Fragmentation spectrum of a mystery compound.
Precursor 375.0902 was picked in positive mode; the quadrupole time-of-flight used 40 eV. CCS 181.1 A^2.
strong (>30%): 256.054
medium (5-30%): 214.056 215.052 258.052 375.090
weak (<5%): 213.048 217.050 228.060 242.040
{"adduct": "[M+H]+", "neutral_mass": "374.0837", "precursor_ion": "C20H15N4O2S+", "fragments": "256.054 C13H10N3OS+; 228.060 C12H10N3S+", "formula": "C20H14N4O2S", "rdbe": "16", "groups": "amide, nitrile, benzene ring, imidazole, thiazole", "smiles": "c1(-c2cn3ccsc3n2)ccc(NC(=O)COc2ccc(C#N)cc2)cc1"}
